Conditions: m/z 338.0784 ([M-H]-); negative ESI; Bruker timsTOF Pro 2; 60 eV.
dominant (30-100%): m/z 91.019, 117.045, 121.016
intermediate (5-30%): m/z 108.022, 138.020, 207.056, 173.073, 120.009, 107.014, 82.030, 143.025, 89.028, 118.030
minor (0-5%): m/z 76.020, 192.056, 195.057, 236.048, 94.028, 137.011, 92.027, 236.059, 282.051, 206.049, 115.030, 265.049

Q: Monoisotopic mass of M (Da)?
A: 339.0855
Q: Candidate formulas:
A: C17H13N3O5 (+0.5 ppm), C14H20ClF2NO2S (-4.3 ppm), C9H16Cl2FN9 (-9.7 ppm); 87 CHNOPSFCl formulas within 10 ppm
Q: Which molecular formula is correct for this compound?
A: C17H13N3O5
Q: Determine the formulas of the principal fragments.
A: 138.020 C6H4NO3-, 121.016 C6H3NO2-, 91.019 C6H3O-
Q: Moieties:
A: amide, phenol, nitro, benzene ring
Q: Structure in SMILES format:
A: Cc1cnc(-c2cccc(NC(=O)c3ccc([N+](=O)[O-])c(O)c3)c2)o1
